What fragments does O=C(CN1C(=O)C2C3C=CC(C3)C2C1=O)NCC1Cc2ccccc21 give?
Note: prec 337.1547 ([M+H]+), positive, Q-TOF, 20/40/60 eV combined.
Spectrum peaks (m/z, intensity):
79.055	2.6
82.029	5.5
91.055	29.1
110.025	47.2
115.055	35.3
117.071	100.0
134.097	5.9
138.019	4.1
139.051	2.7
167.046	3.8
176.072	6.5
204.066	2.6
271.108	77.6
337.155	20.0
Collision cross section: 178.5
